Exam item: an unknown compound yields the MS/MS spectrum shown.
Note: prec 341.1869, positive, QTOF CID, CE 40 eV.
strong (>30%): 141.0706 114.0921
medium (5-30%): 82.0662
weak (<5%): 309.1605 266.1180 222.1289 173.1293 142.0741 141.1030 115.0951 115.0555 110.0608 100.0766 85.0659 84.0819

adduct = [M+H]+
neutral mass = 340.1787
formula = C20H24N2O3
rdbe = 10
smiles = N(C)C(=O)C1(COC)CCCN1C(=O)Cc1cccc2ccccc12
